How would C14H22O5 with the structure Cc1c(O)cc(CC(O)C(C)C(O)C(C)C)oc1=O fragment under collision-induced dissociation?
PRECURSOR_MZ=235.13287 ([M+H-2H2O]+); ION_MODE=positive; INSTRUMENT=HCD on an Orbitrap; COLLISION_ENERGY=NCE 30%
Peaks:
- Big peaks (> 30 %): 125.02304 / 95.08532 / 69.03323
- Mid-size peaks (5–30 %): 109.10075 / 83.01238
